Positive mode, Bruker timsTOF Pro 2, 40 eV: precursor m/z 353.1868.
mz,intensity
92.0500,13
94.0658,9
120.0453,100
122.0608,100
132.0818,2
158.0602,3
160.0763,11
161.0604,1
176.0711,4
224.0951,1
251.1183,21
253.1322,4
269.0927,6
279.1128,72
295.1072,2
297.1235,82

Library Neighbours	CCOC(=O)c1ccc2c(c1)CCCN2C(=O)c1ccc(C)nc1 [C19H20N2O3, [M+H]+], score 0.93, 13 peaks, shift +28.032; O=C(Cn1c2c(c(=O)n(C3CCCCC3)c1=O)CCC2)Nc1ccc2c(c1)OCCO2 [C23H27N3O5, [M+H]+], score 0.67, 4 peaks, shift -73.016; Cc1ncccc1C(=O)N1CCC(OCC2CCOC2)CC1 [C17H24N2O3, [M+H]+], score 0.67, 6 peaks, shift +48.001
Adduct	[M+H]+
Neutral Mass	352.1787
Formula	C21H24N2O3
Precursor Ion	C21H25N2O3+
Smiles	Cc1ccc(C(=O)N2CCCc3cc(C(=O)OC(C)(C)C)ccc32)cn1
